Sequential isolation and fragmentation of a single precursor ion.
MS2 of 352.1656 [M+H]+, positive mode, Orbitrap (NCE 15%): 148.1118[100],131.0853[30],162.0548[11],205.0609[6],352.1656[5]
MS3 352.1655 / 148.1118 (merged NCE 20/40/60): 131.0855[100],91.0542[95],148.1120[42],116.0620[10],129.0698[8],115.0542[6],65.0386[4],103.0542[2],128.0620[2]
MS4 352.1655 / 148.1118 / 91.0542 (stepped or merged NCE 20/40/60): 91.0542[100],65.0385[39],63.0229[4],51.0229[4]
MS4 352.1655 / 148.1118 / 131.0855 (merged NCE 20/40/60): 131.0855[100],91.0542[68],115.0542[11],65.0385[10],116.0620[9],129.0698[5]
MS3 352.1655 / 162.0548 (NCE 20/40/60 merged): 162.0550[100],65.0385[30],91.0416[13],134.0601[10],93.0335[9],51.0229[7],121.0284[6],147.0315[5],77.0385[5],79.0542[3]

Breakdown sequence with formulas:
C20H22N3O3+, minus C10H8N2O3 gives C10H14N+, minus C3H7N gives C7H7+
C20H22N3O3+, minus C10H8N2O3 gives C10H14N+, minus H3N gives C10H11+
C20H22N3O3+, minus C11H14N2O gives C9H8NO2+
- Determine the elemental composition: C20H21N3O3
- Structure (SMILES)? Cn1c(=O)oc2ccc(CNC(=O)NCC3CC3c3ccccc3)cc21
